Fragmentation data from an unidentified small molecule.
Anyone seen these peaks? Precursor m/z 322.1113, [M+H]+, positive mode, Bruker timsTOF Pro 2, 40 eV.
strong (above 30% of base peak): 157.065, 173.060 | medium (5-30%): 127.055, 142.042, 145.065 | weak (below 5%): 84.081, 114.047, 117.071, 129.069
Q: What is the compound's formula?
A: C16H19NO4S
Q: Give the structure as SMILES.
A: COc1ccc(S(=O)(=O)NCC2CCCO2)c2ccccc12
